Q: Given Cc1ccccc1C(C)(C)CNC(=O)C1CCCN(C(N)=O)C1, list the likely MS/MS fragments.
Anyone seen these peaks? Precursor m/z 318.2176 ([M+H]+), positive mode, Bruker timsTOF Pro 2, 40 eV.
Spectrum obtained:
84.081:100 "C5H10N+"
105.070:93
112.076:36 "C6H10NO+"
127.087:16 "C6H11N2O+"
209.129:14 "C11H17N2O2+"
119.050:11
155.082:11 "C7H11N2O2+"
94.066:8 "C6H8N+"
110.060:7 "C6H8NO+"
119.086:6 "C9H11+"
137.071:6 "C7H9N2O+"
147.117:5 "C11H15+"
